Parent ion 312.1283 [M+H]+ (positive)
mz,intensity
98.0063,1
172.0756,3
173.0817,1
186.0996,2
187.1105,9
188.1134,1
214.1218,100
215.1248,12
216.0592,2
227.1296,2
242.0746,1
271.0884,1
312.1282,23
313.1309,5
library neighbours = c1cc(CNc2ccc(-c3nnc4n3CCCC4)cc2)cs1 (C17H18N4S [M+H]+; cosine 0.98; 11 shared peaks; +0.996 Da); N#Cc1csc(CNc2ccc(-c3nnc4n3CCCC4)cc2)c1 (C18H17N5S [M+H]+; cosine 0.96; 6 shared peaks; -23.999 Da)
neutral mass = 311.1205
candidate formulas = C16H17N5S (+1.8 ppm), C13H24ClFNO2P (-2.2 ppm), C9H18FN5O6 (-9.9 ppm), C14H27Cl2NS (-10.0 ppm); 36 CHNOPSFCl formulas within 10 ppm
formula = C16H17N5S
fragments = 214.1218 C12H14N4+, 187.1105 C11H13N3+
smiles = N(Cc1cnsc1)c1ccc(-c2nnc3n2CCCC3)cc1
name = N-[(1,2-thiazol-4-yl)methyl]-4-{5H,6H,7H,8H-[1,2,4]triazolo[4,3-a]pyridin-3-yl}aniline
instrument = Bruker timsTOF Pro 2
collision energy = 40 eV
ccs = 181.2
